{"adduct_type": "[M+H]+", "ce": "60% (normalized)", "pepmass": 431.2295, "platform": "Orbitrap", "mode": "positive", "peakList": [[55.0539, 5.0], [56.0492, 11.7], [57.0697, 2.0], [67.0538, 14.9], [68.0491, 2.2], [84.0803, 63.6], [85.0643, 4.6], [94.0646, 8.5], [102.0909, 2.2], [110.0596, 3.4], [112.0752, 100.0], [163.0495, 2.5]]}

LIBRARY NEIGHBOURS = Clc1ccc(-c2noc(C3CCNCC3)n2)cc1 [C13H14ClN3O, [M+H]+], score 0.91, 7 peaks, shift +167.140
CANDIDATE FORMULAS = C15H30N10O3S (-0.2 ppm), C17H33F3N4O3S (-0.8 ppm), C22H30N4O5 (+1.4 ppm), C22H38O4S2 (+2.5 ppm), C19H34ClF3N2O3 (+2.8 ppm); 58 CHNOPSFCl formulas within 5 ppm
FORMULA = C22H30N4O5
FRAGMENTS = 112.0752 C6H10NO+, 110.0596 C6H8NO+, 94.0646 C6H8N+, 85.0643 C5H9O+, 84.0803 C5H10N+, 67.0538 C5H7+, 56.0492 C3H6N+, 55.0539 C4H7+
CLASS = Organoheterocyclic compounds > Azoles > Oxadiazoles
SMILES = CCOc1ccc(-c2noc(N3CCC(C(=O)NCC4CCCO4)CC3)n2)cc1OC
NAME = 1-[3-(4-ETHOXY-3-METHOXYPHENYL)-1,2,4-OXADIAZOL-5-YL]-N-[(OXOLAN-2-YL)METHYL]PIPERIDINE-4-CARBOXAMIDE
